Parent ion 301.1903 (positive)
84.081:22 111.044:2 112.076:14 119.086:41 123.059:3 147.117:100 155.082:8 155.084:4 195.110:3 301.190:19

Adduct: [M+H-NH3]+
Formula: C18H27N3O2
Diagnostic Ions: 84.081 = tetrahydropyridinium (piperidine type)
Smiles: Cc1ccc(CC(C)NC(=O)C2CCCN(C(N)=O)C2)c(C)c1
Instrument: Bruker timsTOF Pro 2
Collision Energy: 20 eV
Ccs: 167.1
